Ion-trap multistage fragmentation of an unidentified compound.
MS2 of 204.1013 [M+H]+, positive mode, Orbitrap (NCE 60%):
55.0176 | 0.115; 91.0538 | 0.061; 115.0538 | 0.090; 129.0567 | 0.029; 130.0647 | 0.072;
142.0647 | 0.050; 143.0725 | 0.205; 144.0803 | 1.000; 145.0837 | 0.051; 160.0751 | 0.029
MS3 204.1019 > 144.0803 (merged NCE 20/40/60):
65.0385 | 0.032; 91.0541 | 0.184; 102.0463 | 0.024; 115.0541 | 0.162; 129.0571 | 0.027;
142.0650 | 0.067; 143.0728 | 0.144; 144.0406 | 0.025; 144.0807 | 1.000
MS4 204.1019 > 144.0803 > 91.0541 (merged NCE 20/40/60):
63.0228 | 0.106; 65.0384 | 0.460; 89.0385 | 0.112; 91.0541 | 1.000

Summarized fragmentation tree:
C12H14NO2+ -(C2H4O2)-> C10H10N+ -(C3H3N)-> C7H7+
Q: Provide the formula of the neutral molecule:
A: C12H13NO2
Q: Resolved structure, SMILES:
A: Cc1cccc2c(CCC(=O)O)c[nH]c12
